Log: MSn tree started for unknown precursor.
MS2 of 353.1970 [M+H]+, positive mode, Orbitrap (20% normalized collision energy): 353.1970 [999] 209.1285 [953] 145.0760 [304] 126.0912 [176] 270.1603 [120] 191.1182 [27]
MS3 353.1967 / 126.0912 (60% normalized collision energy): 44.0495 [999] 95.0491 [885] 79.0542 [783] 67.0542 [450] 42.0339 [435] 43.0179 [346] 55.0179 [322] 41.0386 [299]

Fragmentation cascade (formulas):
C20H25N4O2+, minus C13H13N3O gives C7H12NO+
Q: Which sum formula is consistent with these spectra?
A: C20H24N4O2
Q: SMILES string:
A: c1cnc(-c2ccccc2)n1CC1CC(O)C(NCc2cc(C)on2)C1
